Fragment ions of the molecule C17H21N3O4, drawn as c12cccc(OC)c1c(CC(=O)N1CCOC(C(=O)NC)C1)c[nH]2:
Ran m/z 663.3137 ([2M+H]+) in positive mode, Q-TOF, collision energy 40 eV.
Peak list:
145.0975 21 C6H13N2O2+
160.0762 16 C10H10NO+
188.0726 9 C11H10NO2+
332.1615 100 C17H22N3O4+
